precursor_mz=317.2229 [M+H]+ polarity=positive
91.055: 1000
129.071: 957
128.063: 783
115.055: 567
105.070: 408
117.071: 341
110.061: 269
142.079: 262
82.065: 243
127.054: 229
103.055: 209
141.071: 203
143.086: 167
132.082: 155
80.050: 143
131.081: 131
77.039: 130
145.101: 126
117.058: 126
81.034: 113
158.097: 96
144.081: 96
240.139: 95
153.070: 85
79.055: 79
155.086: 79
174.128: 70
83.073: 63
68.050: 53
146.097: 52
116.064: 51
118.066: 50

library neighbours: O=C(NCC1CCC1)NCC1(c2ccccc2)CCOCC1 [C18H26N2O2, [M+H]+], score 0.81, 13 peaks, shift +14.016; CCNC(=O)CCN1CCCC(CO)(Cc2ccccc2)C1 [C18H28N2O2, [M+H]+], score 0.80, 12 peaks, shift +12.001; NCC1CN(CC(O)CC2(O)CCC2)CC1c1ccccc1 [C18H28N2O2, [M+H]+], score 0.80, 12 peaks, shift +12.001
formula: C19H28N2O2
fragments: 129.071 C10H9+; 128.063 C10H8+; 115.055 C9H7+; 105.070 C8H9+; 91.055 C7H7+
smiles: c1ccc(C2(CN)CCN(C(=O)C(OCC)C3CC3)CC2)cc1
instrument: Bruker timsTOF Pro 2
collision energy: 60 eV
ccs: 177.8
